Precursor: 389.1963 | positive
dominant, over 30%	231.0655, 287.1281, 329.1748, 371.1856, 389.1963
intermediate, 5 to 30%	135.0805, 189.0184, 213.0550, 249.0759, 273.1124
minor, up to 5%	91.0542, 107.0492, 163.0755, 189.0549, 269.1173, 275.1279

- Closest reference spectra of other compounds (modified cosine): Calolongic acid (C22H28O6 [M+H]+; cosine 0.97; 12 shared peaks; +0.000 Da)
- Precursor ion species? [M+H]+
- Candidate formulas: C22H28O6 (+1.1 ppm), C12H26F2N6O6 (+2.1 ppm), C12H29FN6O5S (-3.6 ppm), C14H31F2N4O2PS (+4.3 ppm), C13H33N4O5PS (-4.9 ppm); 45 CHNOPSFCl formulas within 5 ppm
- Which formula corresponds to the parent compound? C22H28O6
- Precursor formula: C22H29O6+
- Identify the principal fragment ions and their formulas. 371.1856 C22H27O5+, 329.1748 C20H25O4+, 287.1281 C17H19O4+, 273.1124 C16H17O4+, 249.0759 C13H13O5+, 231.0655 C13H11O4+, 213.0550 C13H9O3+, 189.0549 C11H9O3+
- Any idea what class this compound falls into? Organoheterocyclic compounds > Benzopyrans > 1-benzopyrans
- Structure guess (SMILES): CCCC(CC(=O)O)c1c2c(c(O)c3c1OC(C)C(C)C3=O)C=CC(C)(C)O2
- Title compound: Isoapetalic acid
- MS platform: Orbitrap ID-X, MSn scans merged into one pseudo-MS2
- Energy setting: merged NCE 20/30/40/60
